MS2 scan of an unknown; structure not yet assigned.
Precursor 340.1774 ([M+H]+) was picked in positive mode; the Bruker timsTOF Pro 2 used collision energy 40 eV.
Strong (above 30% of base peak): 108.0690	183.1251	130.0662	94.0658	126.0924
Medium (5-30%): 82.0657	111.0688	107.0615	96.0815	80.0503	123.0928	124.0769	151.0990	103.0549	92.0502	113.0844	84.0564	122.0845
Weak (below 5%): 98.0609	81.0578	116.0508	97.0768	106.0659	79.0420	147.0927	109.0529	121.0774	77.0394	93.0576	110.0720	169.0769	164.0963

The [M+H]+ assignment implies a neutral mass of 340.1774 - 1.0073 = 339.1701 Da.
10 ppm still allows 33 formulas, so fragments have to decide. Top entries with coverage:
C15H22FN5O3 -1.6 ppm, 100%
C18H21N5O2 +1.8 ppm, 100%
C15H25N5O2S -8.2 ppm, 100%
Parsimony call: C18H21N5O2 (+1.8 ppm, RDBE 11) beats C15H22FN5O3, which covers the fragments equally but needs more heteroatom kinds.
Consistent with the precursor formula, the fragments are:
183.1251 C8H15N4O+, loss of C10H7NO
130.0662 C9H8N+, loss of C9H14N4O2
126.0924 C7H12NO+, loss of C11H10N4O
108.0690 C6H8N2+, loss of C12H14N3O2
107.0615 C6H7N2+, loss of C12H15N3O2
96.0815 C6H10N+, loss of C12H12N4O2
94.0658 C6H8N+, loss of C12H14N4O2
82.0657 C5H8N+, loss of C13H14N4O2
80.0503 C5H6N+, loss of C13H16N4O2
Putative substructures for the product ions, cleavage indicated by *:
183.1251 *N1CC(OC)C(c2cn(C)nn2)C1
130.0662 *CCc1ccc(C#N)cc1
Match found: C18H21N5O2 / COC1CN(C(=O)CCc2ccc(C#N)cc2)CC1c1cn(C)nn1
